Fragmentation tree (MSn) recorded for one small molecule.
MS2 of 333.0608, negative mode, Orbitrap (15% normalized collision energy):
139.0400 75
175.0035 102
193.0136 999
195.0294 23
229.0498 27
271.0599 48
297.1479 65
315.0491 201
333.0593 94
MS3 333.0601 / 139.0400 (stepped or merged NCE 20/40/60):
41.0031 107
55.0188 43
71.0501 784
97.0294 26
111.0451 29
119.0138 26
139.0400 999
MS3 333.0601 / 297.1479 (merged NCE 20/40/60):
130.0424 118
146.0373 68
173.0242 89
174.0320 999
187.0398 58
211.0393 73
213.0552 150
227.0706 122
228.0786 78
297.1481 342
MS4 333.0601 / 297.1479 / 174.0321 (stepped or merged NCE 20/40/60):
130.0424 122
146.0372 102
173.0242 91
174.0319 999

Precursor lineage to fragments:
C16H13O8-, minus C9H6O5 gives C7H7O3-
adduct: [M-H]-
formula: C16H14O8
np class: Shikimates and Phenylpropanoids / Flavonoids / Dihydroflavonols
smiles: Cc1c(O)cc2c(c1O)C(=O)C(O)C(c1cc(O)c(O)c(O)c1)O2
name: Cedrin
main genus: Cedrus
